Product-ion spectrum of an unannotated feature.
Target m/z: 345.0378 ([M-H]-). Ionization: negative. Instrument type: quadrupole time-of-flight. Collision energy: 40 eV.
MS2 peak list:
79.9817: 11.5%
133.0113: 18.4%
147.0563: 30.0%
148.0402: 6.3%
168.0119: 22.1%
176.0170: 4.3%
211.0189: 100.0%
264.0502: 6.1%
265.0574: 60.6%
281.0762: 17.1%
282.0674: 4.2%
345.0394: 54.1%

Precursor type [M-H]-; M(neutral) = 345.0378 + 1.0073 = 346.0451 Da.
How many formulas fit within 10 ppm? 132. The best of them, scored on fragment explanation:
C10H13F3N2O6S +1.3 ppm, 100%
C16H14N2O3S2 +1.4 ppm, 98%
C13H15FN2O4S2 -1.9 ppm, 100%
C9H12ClN8O3P -2.2 ppm, 94%
C11H9F3N6O2S -2.6 ppm, 100%
Rather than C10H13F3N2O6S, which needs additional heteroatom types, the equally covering C16H14N2O3S2 is selected (+1.4 ppm, RDBE 11).
Key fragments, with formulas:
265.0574 C16H11NOS-, loss of H2NO2S
264.0502 C16H10NOS-, loss of H3NO2S
176.0170 C9H6NOS-, loss of C7H7NO2S
168.0119 C7H6NO2S-, loss of C9H7NOS
133.0113 C8H5S-, loss of C8H8N2O3S
79.9817 H2NO2S-, loss of C16H11NOS
Substructures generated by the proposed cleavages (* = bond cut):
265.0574 *c1cc(NC(=O)c2ccc3sccc3c2)ccc1C
264.0502 *c1cc(NC(=O)c2ccc3sccc3c2)ccc1C
176.0170 *NC(=O)c1ccc2sccc2c1
168.0119 *c1ccc(C)c(S(N)(=O)=O)c1
So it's Cc1ccc(NC(=O)c2ccc3sccc3c2)cc1S(N)(=O)=O, which fits C16H14N2O3S2.
